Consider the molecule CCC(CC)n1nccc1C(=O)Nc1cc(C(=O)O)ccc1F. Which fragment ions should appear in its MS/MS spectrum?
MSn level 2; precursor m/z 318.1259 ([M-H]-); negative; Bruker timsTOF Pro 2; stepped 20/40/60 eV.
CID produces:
- 30-100%: 298.120 [C16H16N3O3-],254.130 [C15H16N3O-]
- 5-30%: 183.044
- 0-5%: 91.019 [C6H3O-],90.035 [C6H4N-],89.028 [C6H3N-]
CCS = 174.2
